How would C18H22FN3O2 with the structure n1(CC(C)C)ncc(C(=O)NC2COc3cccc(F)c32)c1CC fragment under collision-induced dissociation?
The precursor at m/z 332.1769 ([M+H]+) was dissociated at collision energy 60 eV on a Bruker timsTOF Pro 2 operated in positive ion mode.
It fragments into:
- 123.0558 = 100 = C6H7N2O+
- 109.0453 = 95 = C7H6F+
- 97.0763 = 48 = C5H9N2+
- 140.0823 = 16 = C6H10N3O+
- 95.0608 = 14 = C5H7N2+
- 69.0451 = 10
- 85.0398 = 8
- 83.0291 = 8 = C5H4F+
- 137.0402 = 5 = C8H6FO+
- 108.0323 = 5
- 95.0244 = 4
- 98.0600 = 3
- 68.0129 = 2 = C3H2NO+
- 78.0341 = 2 = C5H4N+
- 82.0530 = 2
Ion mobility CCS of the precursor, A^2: 185.7
